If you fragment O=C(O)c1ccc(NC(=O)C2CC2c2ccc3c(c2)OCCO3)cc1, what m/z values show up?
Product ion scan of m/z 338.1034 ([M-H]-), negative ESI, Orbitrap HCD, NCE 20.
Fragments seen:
338.103:100[C19H16NO5-] 175.076:28[C11H11O2-] 294.113:15[C18H16NO3-] 201.055:11[C12H9O3-] 268.097:4[C16H14NO3-] 133.065:3[C9H9O-]
